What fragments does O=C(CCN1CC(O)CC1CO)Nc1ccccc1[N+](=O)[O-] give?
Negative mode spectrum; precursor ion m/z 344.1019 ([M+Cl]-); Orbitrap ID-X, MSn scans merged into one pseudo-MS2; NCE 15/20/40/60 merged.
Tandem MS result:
high (>30%):
137.036 [C6H5N2O2-] 308.125 [C14H18N3O5-]
mid (5-30%):
45.993 [NO2-] 107.038
